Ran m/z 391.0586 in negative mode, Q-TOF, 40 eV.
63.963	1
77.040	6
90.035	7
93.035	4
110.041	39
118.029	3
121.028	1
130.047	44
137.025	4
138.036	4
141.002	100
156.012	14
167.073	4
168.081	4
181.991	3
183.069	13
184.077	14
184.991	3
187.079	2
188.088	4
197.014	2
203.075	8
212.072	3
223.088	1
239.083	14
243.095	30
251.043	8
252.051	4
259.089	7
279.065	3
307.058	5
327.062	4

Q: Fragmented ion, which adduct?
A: [M-H]-
Q: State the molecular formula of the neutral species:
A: C15H15F3N2O5S
Q: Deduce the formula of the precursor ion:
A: C15H14F3N2O5S-
Q: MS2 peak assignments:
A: 156.012 C6H6NO2S-, 141.002 C6H5O2S-, 130.047 C6H6F2N-, 110.041 C6H5FN-, 90.035 C6H4N-
Q: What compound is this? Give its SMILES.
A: C1=C(C(F)(F)F)CCN(C(=O)CNS(=O)(=O)c2ccc(C(=O)O)cc2)C1
